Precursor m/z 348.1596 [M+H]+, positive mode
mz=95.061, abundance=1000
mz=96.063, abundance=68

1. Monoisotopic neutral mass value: 347.1513
2. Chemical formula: C17H22ClN5O
3. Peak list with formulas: 95.061 C5H7N2+
4. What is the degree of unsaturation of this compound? 9
5. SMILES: CN(Cc1nccn1C)c1ncc(C(=O)N2CCCCC2)cc1Cl
6. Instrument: Bruker timsTOF Pro 2
7. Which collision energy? 60 eV
8. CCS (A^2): 189.0
